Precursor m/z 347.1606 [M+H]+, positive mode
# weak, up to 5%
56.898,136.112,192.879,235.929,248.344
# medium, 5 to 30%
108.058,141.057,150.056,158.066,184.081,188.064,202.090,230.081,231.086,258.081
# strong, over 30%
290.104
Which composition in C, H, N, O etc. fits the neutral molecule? C18H22N2O5. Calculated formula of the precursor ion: C18H23N2O5+. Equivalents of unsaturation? 9. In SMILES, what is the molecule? COC(=O)C1CC(C(=O)Nc2ccc(OC)cc2C(=O)NC2CC2)C1. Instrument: Bruker timsTOF Pro 2. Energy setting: stepped 20/40/60 eV. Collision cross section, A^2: 264.0.
